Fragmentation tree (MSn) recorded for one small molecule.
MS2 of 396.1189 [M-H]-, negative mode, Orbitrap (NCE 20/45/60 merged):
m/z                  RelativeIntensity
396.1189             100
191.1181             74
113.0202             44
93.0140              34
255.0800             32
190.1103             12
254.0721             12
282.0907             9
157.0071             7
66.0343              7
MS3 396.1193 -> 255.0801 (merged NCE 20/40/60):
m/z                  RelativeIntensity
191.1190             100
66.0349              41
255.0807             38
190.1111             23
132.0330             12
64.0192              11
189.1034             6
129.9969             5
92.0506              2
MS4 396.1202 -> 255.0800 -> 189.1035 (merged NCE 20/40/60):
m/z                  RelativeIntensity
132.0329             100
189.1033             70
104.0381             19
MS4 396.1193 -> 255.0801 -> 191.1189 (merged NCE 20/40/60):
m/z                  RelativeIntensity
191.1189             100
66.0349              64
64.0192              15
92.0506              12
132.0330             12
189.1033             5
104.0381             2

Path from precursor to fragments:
C18H20F2N3O3S- -(C7H5F2N)-> C11H15N2O3S- -(H2O2S)-> C11H13N2O-
C18H20F2N3O3S- -(C7H5F2N)-> C11H15N2O3S- -(O2S)-> C11H15N2O-
Q: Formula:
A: C18H21F2N3O3S
Q: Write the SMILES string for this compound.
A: CC(C)CN1CCn2cc(S(=O)(=O)NCc3ccc(F)cc3F)cc2C1=O
